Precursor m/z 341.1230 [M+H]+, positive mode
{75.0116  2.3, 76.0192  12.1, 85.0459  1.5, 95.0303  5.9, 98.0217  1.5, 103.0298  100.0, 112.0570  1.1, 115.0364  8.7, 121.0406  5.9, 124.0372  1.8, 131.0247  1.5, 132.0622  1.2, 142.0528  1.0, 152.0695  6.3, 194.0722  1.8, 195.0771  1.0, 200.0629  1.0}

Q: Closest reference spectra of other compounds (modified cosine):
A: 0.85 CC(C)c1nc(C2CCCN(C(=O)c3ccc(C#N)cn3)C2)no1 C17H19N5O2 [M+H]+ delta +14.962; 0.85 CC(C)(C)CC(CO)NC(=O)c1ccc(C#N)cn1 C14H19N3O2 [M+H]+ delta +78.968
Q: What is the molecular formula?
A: C15H15F3N4O2
Q: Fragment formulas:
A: 152.0695 C8H10NO2+
Q: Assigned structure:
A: CC(=O)NC1CCC(C(F)(F)F)N(C(=O)c2ccc(C#N)cn2)C1
Q: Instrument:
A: Bruker timsTOF Pro 2
Q: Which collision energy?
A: 60 eV
Q: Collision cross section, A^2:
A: 172.3
